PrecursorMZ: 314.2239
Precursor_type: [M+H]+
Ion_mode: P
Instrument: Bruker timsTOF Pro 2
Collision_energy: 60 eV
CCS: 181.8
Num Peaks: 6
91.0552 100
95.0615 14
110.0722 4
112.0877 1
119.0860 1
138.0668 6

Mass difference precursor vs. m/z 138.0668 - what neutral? C13H20. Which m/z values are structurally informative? 91.0552 = benzyl/tropylium. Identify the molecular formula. C19H27N3O. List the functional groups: amide; benzene ring; pyrazole. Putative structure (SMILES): CCC(CC(=O)Nc1c(C)nn(C(C)C)c1C)c1ccccc1.
